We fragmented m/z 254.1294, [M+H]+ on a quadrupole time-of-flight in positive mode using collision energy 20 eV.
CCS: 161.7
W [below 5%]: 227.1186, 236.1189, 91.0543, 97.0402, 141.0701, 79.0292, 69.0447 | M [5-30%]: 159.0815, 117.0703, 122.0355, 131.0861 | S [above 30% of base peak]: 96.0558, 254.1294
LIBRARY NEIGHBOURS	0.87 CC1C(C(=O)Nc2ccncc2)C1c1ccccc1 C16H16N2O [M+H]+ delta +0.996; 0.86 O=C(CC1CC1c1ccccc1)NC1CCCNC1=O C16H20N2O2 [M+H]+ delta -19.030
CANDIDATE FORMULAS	C15H15N3O (+2.4 ppm), C9H17F2N3O3 (-6.6 ppm), C10H15F4N3 (+7.6 ppm), C11H21ClFNO2 (-9.3 ppm); 11 CHNOPSFCl formulas within 10 ppm
FORMULA	C15H15N3O
FRAGMENTS	159.0815 C11H11O+; 131.0861 C10H11+; 122.0355 C5H4N3O+; 117.0703 C9H9+; 96.0558 C4H6N3+
SMILES	C=CC(CC(=O)Nc1cnccn1)c1ccccc1
